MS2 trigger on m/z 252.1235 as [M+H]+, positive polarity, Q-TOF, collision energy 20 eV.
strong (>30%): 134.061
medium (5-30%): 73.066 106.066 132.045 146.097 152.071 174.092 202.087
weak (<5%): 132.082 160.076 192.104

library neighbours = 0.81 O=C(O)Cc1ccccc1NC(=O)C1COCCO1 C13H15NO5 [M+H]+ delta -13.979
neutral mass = 251.1158
formula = C13H17NO4
fragments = 152.071 C8H10NO2+, 134.061 C8H8NO+, 73.066 C4H9O+
groups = carboxylic acid; amide; methoxy; benzene ring
smiles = CCC(OC)C(=O)Nc1ccccc1CC(=O)O
name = 2-[2-(2-methoxybutanamido)phenyl]acetic acid
